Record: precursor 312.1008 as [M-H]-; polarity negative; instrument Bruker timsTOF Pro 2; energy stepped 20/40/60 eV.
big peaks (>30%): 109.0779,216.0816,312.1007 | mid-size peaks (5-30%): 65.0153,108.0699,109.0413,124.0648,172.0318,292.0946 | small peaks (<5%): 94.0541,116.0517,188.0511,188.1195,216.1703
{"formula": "C11H18F3N3O2S", "fragments": "292.0946 C11H16F2N3O2S-, 216.0816 C8H14N3O2S-", "smiles": "CCN(CCC(F)(F)F)S(=O)(=O)c1c[nH]c(C(C)C)n1"}
